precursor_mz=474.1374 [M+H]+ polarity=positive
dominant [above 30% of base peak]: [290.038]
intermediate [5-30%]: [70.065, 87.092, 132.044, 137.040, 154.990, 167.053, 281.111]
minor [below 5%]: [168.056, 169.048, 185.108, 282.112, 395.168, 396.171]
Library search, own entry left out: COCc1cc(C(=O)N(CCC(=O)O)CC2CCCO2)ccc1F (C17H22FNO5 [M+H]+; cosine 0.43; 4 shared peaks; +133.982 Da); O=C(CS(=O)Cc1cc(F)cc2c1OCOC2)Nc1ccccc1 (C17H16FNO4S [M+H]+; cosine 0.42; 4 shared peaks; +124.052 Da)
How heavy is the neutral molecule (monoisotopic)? 473.1306
Formula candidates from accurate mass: C18H22F6N3O3P (-0.4 ppm), C26H21FN3O3P (-0.7 ppm), C27H21ClFN3O2 (-1.1 ppm), C14H28ClF4N5O2S2 (-1.7 ppm); 166 CHNOPSFCl formulas within 5 ppm
Elemental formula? C27H21ClFN3O2
Fragment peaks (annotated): 290.038 C15H10ClFNO2+; 137.040 C8H6FO+; 132.044 C8H6NO+
2D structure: Cc1ccc(F)cc1C(=O)Nc1ccc(C(=O)N2Cc3cccn3Cc3ccccc32)c(Cl)c1
Proper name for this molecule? Lixivaptan
Which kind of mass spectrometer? Orbitrap ID-X
Which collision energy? NCE 30
